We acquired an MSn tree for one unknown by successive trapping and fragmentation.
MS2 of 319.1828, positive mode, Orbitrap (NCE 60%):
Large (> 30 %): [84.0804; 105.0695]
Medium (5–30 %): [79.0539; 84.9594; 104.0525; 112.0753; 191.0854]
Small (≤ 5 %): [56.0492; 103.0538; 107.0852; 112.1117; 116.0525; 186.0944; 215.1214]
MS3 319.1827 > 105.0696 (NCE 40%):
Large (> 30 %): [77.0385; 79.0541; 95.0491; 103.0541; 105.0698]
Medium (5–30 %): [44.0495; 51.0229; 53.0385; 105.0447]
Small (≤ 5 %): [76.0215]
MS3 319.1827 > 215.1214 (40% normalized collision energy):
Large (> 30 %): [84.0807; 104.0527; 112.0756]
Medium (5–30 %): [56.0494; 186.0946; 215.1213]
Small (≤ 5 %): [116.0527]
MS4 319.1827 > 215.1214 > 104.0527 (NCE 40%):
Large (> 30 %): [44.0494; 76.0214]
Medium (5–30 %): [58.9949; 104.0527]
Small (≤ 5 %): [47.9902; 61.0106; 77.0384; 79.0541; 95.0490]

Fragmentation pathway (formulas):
C18H27N2OS+ -(C10H18N2OS)-> C8H9+
C18H27N2OS+ -(C8H8)-> C10H19N2OS+ -(C6H9NO)-> C4H10NS+
adduct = [M+H]+
formula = C18H26N2OS
smiles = C(=O)(C1CCCN(C(C)c2ccccc2)C1)N1CCSCC1
name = 4-[1-(1-phenylethyl)piperidine-3-carbonyl]thiomorpholine
